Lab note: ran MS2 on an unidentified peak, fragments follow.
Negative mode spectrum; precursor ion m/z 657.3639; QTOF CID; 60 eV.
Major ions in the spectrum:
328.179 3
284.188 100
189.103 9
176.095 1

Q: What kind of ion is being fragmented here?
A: [2M-H]-
Q: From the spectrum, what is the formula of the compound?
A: C17H23N5O2
Q: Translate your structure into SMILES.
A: c1(N2CC3CCCCC3(C(=O)O)C2)cc(CCC)nc2ncnn12
Q: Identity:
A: rac-(3aR,7aR)-2-{5-propyl-[1,2,4]triazolo[1,5-a]pyrimidin-7-yl}-octahydro-1H-isoindole-3a-carboxylic acid
